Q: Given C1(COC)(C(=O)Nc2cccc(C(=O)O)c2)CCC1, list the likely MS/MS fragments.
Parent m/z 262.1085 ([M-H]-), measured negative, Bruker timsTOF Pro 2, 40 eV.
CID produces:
```text
92.052; I=10 (C6H6N-)
130.066; I=3 (C9H8N-)
142.088; I=100 (C7H12NO2-)
174.056; I=10 (C10H8NO2-)
```
Ion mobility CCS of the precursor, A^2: 172.9
